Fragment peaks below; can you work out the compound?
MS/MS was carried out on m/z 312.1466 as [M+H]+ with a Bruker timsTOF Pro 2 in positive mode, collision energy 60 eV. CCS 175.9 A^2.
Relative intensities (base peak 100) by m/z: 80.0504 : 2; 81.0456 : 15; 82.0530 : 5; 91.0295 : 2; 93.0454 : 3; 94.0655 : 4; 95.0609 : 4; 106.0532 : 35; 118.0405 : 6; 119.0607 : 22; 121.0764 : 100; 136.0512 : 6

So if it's [M+H]+, the molecule itself is 312.1466 - 1.0073 = 311.1393 Da.
Of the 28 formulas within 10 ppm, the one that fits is C16H17N5O2 (+3.5 ppm, RDBE 11).
Assigned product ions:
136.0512 C6H6N3O+, loss of C10H12N2O
121.0764 C7H9N2+, loss of C9H9N3O2
119.0607 C7H7N2+, loss of C9H11N3O2
106.0532 C6H6N2+, loss of C10H12N3O2
81.0456 C4H5N2+, loss of C12H13N3O2
Verdict: CCOc1ncccc1-c1noc(C2CCCc3nccn32)n1 (formula C16H17N5O2).
